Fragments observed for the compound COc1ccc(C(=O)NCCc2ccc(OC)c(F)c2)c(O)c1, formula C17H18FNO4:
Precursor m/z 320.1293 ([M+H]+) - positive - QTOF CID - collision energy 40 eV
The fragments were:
151.0399 100
153.0718 40 C9H10FO+
138.0484 20 C8H7FO+
103.0550 9
95.0499 7
121.0456 4 C8H6F+
123.0447 3
109.0456 3 C7H6F+
Collision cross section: 173.7
